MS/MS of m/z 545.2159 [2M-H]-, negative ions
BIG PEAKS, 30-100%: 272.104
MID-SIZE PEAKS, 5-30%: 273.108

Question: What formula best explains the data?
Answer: C14H15N3O3
Question: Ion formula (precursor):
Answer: C28H29N6O6-
Question: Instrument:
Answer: Bruker timsTOF Pro 2
Question: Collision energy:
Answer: 20 eV
Question: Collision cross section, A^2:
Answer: 224.1
